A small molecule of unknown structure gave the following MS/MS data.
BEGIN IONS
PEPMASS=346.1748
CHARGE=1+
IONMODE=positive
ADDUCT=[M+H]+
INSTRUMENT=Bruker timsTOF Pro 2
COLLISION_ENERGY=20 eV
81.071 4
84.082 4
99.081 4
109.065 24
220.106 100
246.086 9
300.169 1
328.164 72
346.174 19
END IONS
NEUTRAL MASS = 345.1664
PRECURSOR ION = C16H23F3N3O2+
FRAGMENTS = 328.164 C16H21F3N3O+, 246.086 C10H11F3N3O+, 220.106 C9H13F3N3+, 99.081 C6H11O+, 84.082 C5H10N+, 81.071 C6H9+
NEUTRAL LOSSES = H2O (water) to 328.164
DIAGNOSTIC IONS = 84.082 = tetrahydropyridinium (piperidine type)
FORMULA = C16H22F3N3O2
RDBE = 6
GROUPS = amide, alcohol, piperidine, pyrazole, trifluoromethyl
SMILES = O=C(N1CCCC(n2ccc(C(F)(F)F)n2)C1)C1(O)CCCCC1
